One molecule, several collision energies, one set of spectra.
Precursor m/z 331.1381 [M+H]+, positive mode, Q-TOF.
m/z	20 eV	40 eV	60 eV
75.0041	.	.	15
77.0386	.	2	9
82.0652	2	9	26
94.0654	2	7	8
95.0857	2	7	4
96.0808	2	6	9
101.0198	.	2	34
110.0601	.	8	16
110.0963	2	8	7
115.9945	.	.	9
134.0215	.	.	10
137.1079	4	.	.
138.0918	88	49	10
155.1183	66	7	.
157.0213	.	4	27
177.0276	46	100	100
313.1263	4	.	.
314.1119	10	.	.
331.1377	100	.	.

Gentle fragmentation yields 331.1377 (C14H18F3N4O2+) as the main ion, while stronger fragmentation makes 177.0276 (C6H4F3N2O+) the main ion.
Q: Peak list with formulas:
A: 177.0276 C6H4F3N2O+; 157.0213 C6H3F2N2O+; 155.1183 C8H15N2O+; 138.0918 C8H12NO+; 134.0215 C5H3F3N+; 110.0601 C6H8NO+; 82.0652 C5H8N+
Q: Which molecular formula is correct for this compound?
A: C14H17F3N4O2
Q: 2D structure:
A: C(F)(F)(F)c1n[nH]c(C)c1C(=O)NC1CCC(=O)NC12CCC2
